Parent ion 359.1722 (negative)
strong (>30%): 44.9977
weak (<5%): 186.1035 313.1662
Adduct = [M+HCOO]-
Candidate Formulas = C17H22N4O2 (-0.9 ppm), C9H24ClFN8O (-1.8 ppm), C14H28F2O3S (+4.1 ppm), C14H23FN4O3 (-4.5 ppm); 16 CHNOPSFCl formulas within 5 ppm
Formula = C17H22N4O2
Smiles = Cc1nn(-c2ccccc2)c(C)c1NC(=O)NCC1CCCO1
Instrument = Orbitrap ID-X, MSn scans merged into one pseudo-MS2
Collision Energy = NCE 15/20/40/60 merged
